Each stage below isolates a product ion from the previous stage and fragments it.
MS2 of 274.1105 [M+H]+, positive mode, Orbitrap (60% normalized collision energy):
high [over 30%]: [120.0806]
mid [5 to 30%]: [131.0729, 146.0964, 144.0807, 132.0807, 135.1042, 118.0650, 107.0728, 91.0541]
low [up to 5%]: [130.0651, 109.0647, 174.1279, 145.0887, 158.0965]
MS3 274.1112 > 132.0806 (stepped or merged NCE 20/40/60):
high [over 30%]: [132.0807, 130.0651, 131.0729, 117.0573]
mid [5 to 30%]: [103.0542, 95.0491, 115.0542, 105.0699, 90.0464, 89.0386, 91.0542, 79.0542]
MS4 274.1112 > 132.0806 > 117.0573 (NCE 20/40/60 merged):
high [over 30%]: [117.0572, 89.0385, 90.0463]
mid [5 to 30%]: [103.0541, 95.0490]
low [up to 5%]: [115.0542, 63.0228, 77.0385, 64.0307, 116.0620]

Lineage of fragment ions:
C12H20NO4S+ -(C3H10O4S)-> C9H10N+ -(CH3)-> C8H7N+
1. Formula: C12H19NO4S
2. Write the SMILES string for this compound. c1ccc(N(CC)CC(O)CS(=O)(=O)O)cc1C
